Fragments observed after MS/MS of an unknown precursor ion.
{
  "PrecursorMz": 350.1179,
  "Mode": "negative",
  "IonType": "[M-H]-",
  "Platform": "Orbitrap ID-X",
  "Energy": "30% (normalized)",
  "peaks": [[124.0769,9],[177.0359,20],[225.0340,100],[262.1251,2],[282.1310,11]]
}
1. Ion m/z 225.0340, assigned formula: C9H9N2O3S-
2. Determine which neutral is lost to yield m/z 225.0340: C7H11NO
3. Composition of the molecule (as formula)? C16H21N3O4S
4. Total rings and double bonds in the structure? 8
5. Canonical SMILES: CCC1=C(C)CN(C(=O)NCCc2ccc(S(N)(=O)=O)cc2)C1=O
